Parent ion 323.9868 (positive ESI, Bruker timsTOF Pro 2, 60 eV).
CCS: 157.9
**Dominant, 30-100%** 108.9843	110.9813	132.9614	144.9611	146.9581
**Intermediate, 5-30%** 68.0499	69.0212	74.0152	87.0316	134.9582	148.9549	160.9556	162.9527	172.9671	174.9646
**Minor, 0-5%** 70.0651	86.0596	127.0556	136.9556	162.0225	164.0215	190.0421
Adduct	[M+H]+
Formula	C11H11Cl2NO4S
Smiles	C1C(C(=O)O)CCN1S(=O)(=O)c1c(Cl)cccc1Cl
Name	1-(2,6-dichlorobenzenesulfonyl)pyrrolidine-3-carboxylic acid
